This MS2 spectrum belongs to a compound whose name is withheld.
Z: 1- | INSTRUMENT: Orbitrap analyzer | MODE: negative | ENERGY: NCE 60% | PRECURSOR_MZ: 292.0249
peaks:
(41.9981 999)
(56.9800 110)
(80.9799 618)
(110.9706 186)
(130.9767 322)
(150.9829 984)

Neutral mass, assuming [M-H]-: 292.0249 + 1.0073 = 293.0322 Da.
formula_candidates=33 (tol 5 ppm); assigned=C11H10F3NO3S; error=-4.0 ppm; rdbe=6
Sub-formulas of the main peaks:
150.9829 C5H2F3S-, loss of C6H7NO3
130.9767 C5HF2S-, loss of C6H8FNO3
110.9706 C5FS-, loss of C6H9F2NO3
80.9799 C4HS-, loss of C7H8F3NO3
41.9981 CNO-, loss of C10H9F3O2S; cyanate
Structural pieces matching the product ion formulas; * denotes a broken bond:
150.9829 *c1cscc1C(F)(F)F
80.9799 *c1cscc1*
Hence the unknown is C(NC(=O)c1cscc1C(F)(F)F)C1(C(=O)O)CC1, corresponding to C11H10F3NO3S.
